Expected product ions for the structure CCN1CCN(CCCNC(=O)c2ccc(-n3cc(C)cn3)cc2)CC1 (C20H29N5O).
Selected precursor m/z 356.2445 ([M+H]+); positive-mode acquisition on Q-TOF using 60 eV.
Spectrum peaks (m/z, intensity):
+++ [over 30%]: 185.0714 [C11H9N2O+], 157.0764 [C10H9N2+] | ++ [5 to 30%]: 130.0659 [C9H8N+], 142.0530 [C9H6N2+], 156.0689 [C10H8N2+], 128.0604 | + [up to 5%]: 117.0452, 103.0546, 129.0453
